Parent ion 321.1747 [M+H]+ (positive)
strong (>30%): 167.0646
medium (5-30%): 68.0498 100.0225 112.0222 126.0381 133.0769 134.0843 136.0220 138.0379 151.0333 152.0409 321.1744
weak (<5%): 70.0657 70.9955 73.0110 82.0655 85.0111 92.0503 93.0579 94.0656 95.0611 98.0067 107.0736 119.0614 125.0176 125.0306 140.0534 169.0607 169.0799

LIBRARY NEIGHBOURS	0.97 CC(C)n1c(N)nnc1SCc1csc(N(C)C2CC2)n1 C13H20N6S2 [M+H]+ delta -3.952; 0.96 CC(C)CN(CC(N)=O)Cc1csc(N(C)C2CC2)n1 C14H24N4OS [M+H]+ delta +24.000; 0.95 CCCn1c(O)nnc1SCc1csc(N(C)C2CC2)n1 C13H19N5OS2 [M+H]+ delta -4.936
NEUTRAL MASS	320.1671
FORMULA	C16H24N4OS
PRECURSOR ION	C16H25N4OS+
FRAGMENTS	167.0646 C8H11N2S+, 151.0333 C7H7N2S+, 138.0379 C7H8NS+, 134.0843 C8H10N2+, 133.0769 C8H9N2+
SMILES	CN(c1nc(CN2CC(=O)NC3CCCCC32)cs1)C1CC1
INSTRUMENT	Bruker timsTOF Pro 2
COLLISION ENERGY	20/40/60 eV combined
CCS	176.3
